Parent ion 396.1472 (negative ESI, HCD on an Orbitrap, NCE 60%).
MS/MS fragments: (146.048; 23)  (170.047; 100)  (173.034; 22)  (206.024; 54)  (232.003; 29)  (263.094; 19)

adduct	[M-H]-
formula	C22H24ClN3O2
groups	amide; benzene ring; aryl chloride
smiles	Cc1cccc(NC(=O)CCc2nc3cc(Cl)ccc3n(CC(C)C)c2=O)c1
name	3-(7-chloro-4-isobutyl-3-oxo-3,4-dihydro-2-quinoxalinyl)-N-(3-methylphenyl)propanamide
